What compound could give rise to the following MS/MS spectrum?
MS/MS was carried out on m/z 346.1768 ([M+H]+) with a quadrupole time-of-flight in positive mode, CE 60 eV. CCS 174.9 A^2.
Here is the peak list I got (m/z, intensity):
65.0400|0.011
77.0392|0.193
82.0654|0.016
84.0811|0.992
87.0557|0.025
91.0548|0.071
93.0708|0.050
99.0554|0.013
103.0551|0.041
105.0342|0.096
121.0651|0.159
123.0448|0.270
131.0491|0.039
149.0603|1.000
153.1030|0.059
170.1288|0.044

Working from [M+H]+: M = 346.1768 - 1.0073 = 345.1695 Da.
10 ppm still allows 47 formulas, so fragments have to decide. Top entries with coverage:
C11H23N9O2S -0.1 ppm, 100%
C18H23N3O4 +1.9 ppm, 100%
C16H25F2N3OS +2.6 ppm, 100%
C12H24N7O3P +4.9 ppm, 100%
C11H20FN9O3 +6.4 ppm, 100%
Rather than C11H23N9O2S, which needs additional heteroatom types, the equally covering C18H23N3O4 is selected (+1.9 ppm, RDBE 9).
Fragment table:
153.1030 C8H13N2O+, loss of C10H11NO3
149.0603 C9H9O2+, loss of C9H15N3O2
123.0448 C7H7O2+, loss of C11H17N3O2
121.0651 C8H9O+, loss of C10H15N3O3
105.0342 C7H5O+, loss of C11H19N3O3
93.0708 C7H9+, loss of C11H15N3O4
91.0548 C7H7+, loss of C11H17N3O4; benzyl/tropylium
84.0811 C5H10N+, loss of C13H14N2O4; tetrahydropyridinium (piperidine type)
77.0392 C6H5+, loss of C12H19N3O4; phenyl
Pretty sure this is O=C(Cc1ccc2c(c1)OCCO2)N1CCCC(N2CCNC2=O)C1 - formula checks out as C18H23N3O4.
